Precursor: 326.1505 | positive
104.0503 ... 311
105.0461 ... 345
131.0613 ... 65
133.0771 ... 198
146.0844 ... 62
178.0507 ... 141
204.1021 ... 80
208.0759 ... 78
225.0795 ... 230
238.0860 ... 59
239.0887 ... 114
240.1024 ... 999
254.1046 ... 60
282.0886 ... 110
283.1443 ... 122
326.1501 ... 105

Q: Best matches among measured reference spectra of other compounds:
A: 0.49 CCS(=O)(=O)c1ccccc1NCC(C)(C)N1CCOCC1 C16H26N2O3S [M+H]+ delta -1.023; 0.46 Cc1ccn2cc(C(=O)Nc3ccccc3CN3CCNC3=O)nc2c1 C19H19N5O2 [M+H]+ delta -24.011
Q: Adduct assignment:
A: [M+H]+
Q: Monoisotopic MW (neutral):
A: 325.1426
Q: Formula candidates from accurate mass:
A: C18H19N3O3 (+1.8 ppm), C13H19F4N3O2 (+5.8 ppm), C15H23N3O3S (-8.6 ppm), C11H24N3O6P (+9.1 ppm); 37 CHNOPSFCl formulas within 10 ppm
Q: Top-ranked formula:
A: C18H19N3O3
Q: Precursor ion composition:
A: C18H20N3O3+
Q: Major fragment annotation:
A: 240.1024 C15H14NO2+, 225.0795 C14H11NO2+, 133.0771 C8H9N2+, 105.0461 C6H5N2+, 104.0503 C7H6N+
Q: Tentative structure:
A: CCN1C(=O)NC2CC1(c1cccnc1)Oc1c(OC)cccc12
Q: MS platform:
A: Bruker timsTOF Pro 2
Q: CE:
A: 40 eV
Q: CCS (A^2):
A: 178.4
